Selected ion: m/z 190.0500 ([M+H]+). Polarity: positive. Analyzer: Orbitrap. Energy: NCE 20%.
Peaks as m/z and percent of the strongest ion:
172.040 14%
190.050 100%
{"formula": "C10H7NO3", "class": "Organoheterocyclic compounds / Isoquinolines and derivatives", "smiles": "O=C(O)c1c[nH]c(=O)c2ccccc12"}
